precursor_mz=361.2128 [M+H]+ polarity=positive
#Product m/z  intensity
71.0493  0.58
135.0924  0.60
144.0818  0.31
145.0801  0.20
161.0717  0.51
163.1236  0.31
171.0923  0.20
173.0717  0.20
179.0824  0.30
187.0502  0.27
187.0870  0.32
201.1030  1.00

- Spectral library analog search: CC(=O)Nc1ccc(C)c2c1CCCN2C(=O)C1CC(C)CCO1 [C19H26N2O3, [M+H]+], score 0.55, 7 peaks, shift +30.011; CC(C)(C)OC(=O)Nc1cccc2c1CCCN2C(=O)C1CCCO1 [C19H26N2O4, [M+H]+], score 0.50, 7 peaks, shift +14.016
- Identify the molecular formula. C20H28N2O4
- Compound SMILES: Cc1ccc(NC(=O)OC(C)(C)C)c2c1N(C(=O)C1CCCO1)CCC2
- MS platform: Bruker timsTOF Pro 2
- Collision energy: 60 eV
- Collision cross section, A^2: 188.7
